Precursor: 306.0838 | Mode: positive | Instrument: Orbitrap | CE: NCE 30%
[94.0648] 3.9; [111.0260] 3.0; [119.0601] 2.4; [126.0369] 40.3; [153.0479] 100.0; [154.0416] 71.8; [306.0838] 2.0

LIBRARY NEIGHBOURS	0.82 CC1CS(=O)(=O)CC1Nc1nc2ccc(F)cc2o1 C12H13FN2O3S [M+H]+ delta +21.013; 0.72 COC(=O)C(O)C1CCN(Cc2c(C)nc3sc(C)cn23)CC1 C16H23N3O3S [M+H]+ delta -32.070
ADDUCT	[M+H]+
FORMULA	C15H16ClN3S
FRAGMENTS	154.0416 C8H9ClN+; 153.0479 C7H9N2S+; 126.0369 C6H8NS+
SMILES	CC(=NNc1nc2c(s1)CCCC2)c1ccc(Cl)cc1
